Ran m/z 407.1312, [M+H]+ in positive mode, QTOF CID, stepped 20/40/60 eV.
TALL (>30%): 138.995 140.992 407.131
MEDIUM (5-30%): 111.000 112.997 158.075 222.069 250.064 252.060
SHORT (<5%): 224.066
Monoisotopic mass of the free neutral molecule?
406.1230
Peak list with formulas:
250.064 C13H13ClNO2+, 222.069 C12H13ClNO+, 158.075 C6H12N3S+, 138.995 C7H4ClO+, 111.000 C6H4Cl+
Lost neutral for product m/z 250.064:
C6H11N3S
What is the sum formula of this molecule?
C19H23ClN4O2S
In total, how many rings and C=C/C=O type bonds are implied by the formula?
10
Candidate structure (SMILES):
CC(C)Cc1nnc(NC(=O)C2CCCN(C(=O)c3ccc(Cl)cc3)C2)s1
What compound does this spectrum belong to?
1-(4-chlorobenzoyl)-N-[5-(2-methylpropyl)-1,3,4-thiadiazol-2-yl]piperidine-3-carboxamide
